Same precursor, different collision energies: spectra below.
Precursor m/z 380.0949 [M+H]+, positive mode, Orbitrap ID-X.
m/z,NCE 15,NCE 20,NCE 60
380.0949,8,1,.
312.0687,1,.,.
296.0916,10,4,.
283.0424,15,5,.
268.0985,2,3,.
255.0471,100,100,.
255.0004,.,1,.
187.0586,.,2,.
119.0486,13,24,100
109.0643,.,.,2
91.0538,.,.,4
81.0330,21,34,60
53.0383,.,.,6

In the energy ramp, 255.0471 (C15H11O2S+) starts as the base peak and 119.0486 (C8H7O+) ends as it.
FRAGMENTS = 283.0424 C16H11O3S+; 255.0471 C15H11O2S+; 119.0486 C8H7O+; 81.0330 C5H5O+
FORMULA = C21H17NO4S
SMILES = C1(=O)C(=O)C(=C(O)c2ccc(C)cc2)C(c2cccs2)N1Cc1ccco1
